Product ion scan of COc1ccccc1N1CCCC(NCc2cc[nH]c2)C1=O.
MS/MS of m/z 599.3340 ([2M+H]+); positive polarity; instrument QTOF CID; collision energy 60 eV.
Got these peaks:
70.066 8;
80.050 11;
176.108 99;
203.118 44;
221.128 100
Collision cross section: 238.3
